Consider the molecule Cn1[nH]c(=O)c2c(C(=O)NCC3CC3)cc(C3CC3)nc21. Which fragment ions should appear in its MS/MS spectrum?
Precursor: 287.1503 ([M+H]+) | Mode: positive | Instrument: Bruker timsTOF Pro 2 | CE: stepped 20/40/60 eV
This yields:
(119.062,6.7)
(145.066,6.3)
(160.088,9.6)
(172.076,6.7)
(188.083,29.0)
(215.094,46.1)
(216.080,48.7)
(233.105,78.6)
(234.102,12.5)
(245.104,8.8)
(269.140,43.5)
(287.152,100.0)
